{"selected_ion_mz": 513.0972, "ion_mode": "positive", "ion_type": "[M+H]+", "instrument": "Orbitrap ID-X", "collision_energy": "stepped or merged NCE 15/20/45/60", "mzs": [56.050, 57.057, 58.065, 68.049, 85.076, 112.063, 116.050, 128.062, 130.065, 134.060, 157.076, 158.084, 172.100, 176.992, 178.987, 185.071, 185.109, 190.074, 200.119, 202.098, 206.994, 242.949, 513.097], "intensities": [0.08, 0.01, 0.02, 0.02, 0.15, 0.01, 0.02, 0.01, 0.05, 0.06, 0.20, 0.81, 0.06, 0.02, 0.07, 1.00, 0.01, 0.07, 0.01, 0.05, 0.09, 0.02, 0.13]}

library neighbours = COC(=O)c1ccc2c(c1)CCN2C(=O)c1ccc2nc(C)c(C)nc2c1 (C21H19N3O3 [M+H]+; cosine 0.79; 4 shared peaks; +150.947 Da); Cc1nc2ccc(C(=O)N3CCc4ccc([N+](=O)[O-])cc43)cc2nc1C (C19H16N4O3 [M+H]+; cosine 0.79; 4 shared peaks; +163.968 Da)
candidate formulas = C22H20ClF3N4O3S (+0.5 ppm), C18H19ClF2N10S2 (+1.4 ppm), C23H22ClFO10 (+2.7 ppm), C18H27ClFN4O4PS2 (+3.0 ppm), C23H15F3N6O3S (+4.1 ppm); 303 CHNOPSFCl formulas within 5 ppm
formula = C22H20ClF3N4O3S
precursor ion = C22H21ClF3N4O3S+
groups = amide, sulfonamide, benzene ring, piperazine, pyrazole, trifluoromethyl, aryl chloride
smiles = Cc1ccnn1-c1ccc(C(=O)N2CCN(S(=O)(=O)c3ccc(Cl)c(C(F)(F)F)c3)CC2)cc1
name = Smurf1-IN-A01
